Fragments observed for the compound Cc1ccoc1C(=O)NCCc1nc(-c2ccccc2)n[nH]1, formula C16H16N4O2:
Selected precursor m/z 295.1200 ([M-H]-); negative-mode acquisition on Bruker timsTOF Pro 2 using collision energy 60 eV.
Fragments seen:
115.0426[100], 130.0656[6], 157.0645[7], 158.0725[96] [C9H8N3-], 170.0721[2] [C10H8N3-]
